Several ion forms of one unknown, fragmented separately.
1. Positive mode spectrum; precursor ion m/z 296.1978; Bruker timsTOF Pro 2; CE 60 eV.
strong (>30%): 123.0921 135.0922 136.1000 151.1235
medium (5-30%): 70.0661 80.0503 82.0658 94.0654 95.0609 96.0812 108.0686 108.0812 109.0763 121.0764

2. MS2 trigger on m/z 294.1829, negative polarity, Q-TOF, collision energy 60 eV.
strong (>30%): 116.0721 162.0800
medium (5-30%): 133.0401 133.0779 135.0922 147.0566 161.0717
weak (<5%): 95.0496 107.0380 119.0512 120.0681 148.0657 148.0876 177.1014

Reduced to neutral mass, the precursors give 295.1905 from 296.1978 as [M+H]+, 295.1902 from 294.1829 as [M-H]-.
Formula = C15H25N3O3
Fragments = from the [M+H]+ precursor, 151.1235 C9H15N2+; 136.1000 C8H12N2+; 135.0922 C8H11N2+; 123.0921 C7H11N2+; 121.0764 C7H9N2+
Smiles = CCCN(CC(=O)O)C(=O)Cc1c(CC)nn(C)c1CC
